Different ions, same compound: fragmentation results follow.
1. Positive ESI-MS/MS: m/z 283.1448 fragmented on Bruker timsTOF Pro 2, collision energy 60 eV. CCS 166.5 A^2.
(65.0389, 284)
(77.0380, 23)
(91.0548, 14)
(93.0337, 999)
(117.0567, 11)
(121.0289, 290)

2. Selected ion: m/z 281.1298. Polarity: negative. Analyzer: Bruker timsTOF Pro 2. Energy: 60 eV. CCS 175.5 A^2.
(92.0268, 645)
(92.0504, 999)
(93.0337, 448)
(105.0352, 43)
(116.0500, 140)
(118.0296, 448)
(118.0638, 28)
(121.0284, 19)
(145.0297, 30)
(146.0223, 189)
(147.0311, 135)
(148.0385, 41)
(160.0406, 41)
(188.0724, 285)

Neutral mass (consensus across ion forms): 282.1375 from 283.1448 as [M+H]+, 282.1371 from 281.1298 as [M-H]-
formula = C17H18N2O2
fragments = from the [M+H]+ precursor, 121.0289 C7H5O2+; 93.0337 C6H5O+; 65.0389 C5H5+
smiles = O=C(c1cccc(O)c1)N1CCC(Nc2ccccc2)C1
